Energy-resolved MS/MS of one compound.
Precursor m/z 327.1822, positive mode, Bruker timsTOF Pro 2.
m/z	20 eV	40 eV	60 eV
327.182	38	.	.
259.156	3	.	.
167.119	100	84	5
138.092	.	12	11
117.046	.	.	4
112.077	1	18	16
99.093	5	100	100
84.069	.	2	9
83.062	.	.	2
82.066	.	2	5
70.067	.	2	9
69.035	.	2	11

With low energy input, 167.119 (C9H15N2O+) is the prominent product ion; with high energy input, 99.093 (C5H11N2+) is.
1. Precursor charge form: [M+H]+
2. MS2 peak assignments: 167.119 C9H15N2O+, 138.092 C8H12NO+, 112.077 C6H10NO+, 99.093 C5H11N2+, 69.035 C4H5O+
3. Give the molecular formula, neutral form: C18H22N4O2
4. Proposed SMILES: N#Cc1ccc(NC(=O)CCN2CCN(C(=O)C3CC3)CC2)cc1
